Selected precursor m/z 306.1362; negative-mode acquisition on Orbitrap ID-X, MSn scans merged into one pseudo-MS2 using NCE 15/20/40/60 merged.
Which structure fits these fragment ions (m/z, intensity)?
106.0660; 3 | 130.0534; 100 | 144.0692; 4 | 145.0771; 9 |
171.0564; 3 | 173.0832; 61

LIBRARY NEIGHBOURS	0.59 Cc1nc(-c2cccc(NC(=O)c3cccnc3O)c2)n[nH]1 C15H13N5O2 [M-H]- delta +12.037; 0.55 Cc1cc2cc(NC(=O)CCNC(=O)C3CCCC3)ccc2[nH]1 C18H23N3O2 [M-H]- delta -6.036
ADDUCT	[M-H]-
NEUTRAL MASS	307.1433
CANDIDATE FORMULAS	C17H17N5O (+0.5 ppm), C11H22ClF4N3 (-1.2 ppm), C14H26FNOS2 (-1.7 ppm), C17H25NS2 (+2.1 ppm), C14H18FN5O2 (-3.2 ppm); 12 CHNOPSFCl formulas within 5 ppm
FORMULA	C17H17N5O
FRAGMENTS	173.0832 C9H9N4-; 130.0534 C8H6N2-; 106.0660 C7H8N-
SMILES	Cc1cn(-c2ccc(NC(=O)Nc3ccccc3C)cc2)nn1
NAME	DDX3-IN-1
